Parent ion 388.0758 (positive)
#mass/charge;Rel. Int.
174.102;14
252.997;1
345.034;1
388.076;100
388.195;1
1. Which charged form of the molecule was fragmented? [M+H]+
2. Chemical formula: C17H18BrN5O
3. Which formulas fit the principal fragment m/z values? 174.102 C10H12N3+
4. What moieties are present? amide, pyridine, aryl bromide
5. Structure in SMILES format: CN(C(=O)c1cncc(Br)c1)C1CN(c2cc3c(nn2)CCC3)C1
6. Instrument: Orbitrap ID-X
7. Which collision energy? NCE 20
